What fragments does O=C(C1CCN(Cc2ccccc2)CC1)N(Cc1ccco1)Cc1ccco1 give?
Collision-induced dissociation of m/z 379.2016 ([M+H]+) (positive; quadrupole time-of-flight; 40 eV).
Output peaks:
strong (>30%): 81.034 [C5H5O+] 91.055 [C7H7+] 202.123 [C13H16NO+]
medium (5-30%): 172.113 [C12H14N+] 174.128 [C12H16N+] 297.159 [C18H21N2O2+]
weak (<5%): 82.065 [C5H8N+] 96.045 [C5H6NO+] 112.076 [C6H10NO+] 162.092 [C10H12NO+]
Ion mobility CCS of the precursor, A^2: 190.1
